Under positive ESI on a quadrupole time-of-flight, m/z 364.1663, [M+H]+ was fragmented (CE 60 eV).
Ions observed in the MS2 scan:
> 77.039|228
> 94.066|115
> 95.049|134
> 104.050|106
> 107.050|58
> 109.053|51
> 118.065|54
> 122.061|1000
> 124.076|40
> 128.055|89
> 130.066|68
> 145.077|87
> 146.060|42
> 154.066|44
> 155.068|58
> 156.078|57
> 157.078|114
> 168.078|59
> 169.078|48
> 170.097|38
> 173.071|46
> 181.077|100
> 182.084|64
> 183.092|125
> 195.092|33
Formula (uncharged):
C21H21N3O3
Proposed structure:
Cc1cc(NC(=O)C2CCOC2c2cnn(-c3ccccc3)c2)ccc1O
